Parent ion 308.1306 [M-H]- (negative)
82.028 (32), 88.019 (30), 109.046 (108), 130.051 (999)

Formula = C16H20FNO4
Fragments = 130.051 C5H8NO3-, 109.046 C7H6F-
Smiles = CC(CC(=O)N1CCOC(C(=O)O)C1)Cc1cccc(F)c1
Name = 4-[4-(3-fluorophenyl)-3-methylbutanoyl]morpholine-2-carboxylic acid
Instrument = Bruker timsTOF Pro 2
Collision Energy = 60 eV
Ccs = 170.3
